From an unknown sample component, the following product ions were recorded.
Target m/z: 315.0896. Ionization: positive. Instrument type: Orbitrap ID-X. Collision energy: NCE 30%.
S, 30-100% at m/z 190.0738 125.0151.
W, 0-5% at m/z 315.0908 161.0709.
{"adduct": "[M+H]+", "neutral_mass": "314.0822", "precursor_ion": "C17H16ClN2O2+", "formula": "C17H15ClN2O2", "rdbe": "11", "groups": "methoxy, aniline nitrogen, benzene ring, pyridine, aryl chloride", "smiles": "COc1cc(N)c2nc(OCc3cccc(Cl)c3)ccc2c1", "name": "2-[(3-chlorobenzyl)oxy]-6-methoxy-8-quinolinylamine"}
